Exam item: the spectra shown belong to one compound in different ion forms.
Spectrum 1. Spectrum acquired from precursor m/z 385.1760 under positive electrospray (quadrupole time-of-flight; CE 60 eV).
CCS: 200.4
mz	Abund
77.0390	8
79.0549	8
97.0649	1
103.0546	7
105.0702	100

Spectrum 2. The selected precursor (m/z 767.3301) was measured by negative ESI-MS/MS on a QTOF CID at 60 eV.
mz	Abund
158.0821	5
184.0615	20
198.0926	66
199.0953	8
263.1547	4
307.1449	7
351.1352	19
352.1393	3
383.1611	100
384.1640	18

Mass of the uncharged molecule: 384.1687 from 385.1760 as [M+H]+; 384.1687 from 767.3301 as [2M-H]-.
1. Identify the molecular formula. C21H24N2O5
2. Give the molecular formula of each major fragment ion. from the [2M-H]- precursor, 383.1611 C21H23N2O5-, 351.1352 C20H19N2O4-, 307.1449 C19H19N2O2-, 198.0926 C13H12NO-, 184.0615 C8H10NO4-
3. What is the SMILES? c1(C(=O)NCC2(OC)CC(C(=O)O)C2)cccn(Cc2cccc(C)c2)c1=O
